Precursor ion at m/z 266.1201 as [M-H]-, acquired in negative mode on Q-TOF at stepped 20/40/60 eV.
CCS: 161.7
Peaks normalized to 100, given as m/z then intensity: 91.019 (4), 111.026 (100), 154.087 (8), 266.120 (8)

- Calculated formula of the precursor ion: C14H17FNO3-
- State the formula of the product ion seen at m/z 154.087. C8H12NO2-
- Neutral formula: C14H18FNO3
- What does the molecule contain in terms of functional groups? carboxylic acid, tertiary amine, benzene ring, piperidine, aryl fluoride
- Candidate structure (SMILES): O=C(O)C1CCCN(CCOc2ccccc2F)C1
